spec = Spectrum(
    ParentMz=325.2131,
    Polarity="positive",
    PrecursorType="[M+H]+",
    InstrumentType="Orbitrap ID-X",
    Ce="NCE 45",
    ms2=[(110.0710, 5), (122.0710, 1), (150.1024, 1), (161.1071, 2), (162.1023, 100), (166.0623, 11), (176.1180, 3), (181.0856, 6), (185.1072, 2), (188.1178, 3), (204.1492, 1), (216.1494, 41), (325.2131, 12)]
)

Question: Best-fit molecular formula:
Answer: C18H24N6
Question: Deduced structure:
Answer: Cc1cc(NC2CCN(c3ncnc4c3CCCC4)CC2)ncn1
